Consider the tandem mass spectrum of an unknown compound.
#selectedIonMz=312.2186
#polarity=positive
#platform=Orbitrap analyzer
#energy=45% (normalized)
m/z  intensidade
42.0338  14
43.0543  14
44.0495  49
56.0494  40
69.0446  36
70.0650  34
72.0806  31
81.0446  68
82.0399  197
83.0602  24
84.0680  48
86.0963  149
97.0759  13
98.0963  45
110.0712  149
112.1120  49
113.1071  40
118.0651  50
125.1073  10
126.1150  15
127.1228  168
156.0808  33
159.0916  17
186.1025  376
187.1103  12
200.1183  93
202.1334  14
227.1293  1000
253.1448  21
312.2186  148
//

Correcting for [M+H]+, the parent compound comes out at 312.2186 - 1.0073 = 311.2113 Da.
Searched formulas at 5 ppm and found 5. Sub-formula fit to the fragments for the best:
C18H25N5 +1.1 ppm, 100%
C14H30FNO5 +1.7 ppm, 45%
C15H26FN5O -2.6 ppm, 44%
The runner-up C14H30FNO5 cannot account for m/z 186.1025, which C18H25N5 explains as C11H12N3+.
Preferred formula C18H25N5 -- +1.1 ppm, RDBE 9, strongest fragment support.
Assign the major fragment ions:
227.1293 C13H15N4+, loss of C5H11N
186.1025 C11H12N3+, loss of C7H14N2
127.1228 C7H15N2+, loss of C11H11N3
86.0963 C5H12N+, loss of C13H14N4
81.0446 C4H5N2+, loss of C14H21N3
Pieces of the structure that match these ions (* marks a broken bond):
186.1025 *c1nc(-c2cccc(C)c2)nnc1C
127.1228 *N1CCN(CCC)CC1
81.0446 *N1CCN(*)CC1
Formula C18H25N5 - structure n1nc(-c2cccc(C)c2)nc(N2CCN(CCC)CC2)c1C.
